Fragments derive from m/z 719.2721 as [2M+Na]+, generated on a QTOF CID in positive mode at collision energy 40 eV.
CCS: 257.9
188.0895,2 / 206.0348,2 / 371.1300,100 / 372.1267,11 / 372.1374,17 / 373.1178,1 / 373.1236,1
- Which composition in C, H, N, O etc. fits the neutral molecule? C17H21FN4OS
- Tentative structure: CN(C)c1nc(CNC(=O)NCC2(c3ccccc3F)CC2)cs1
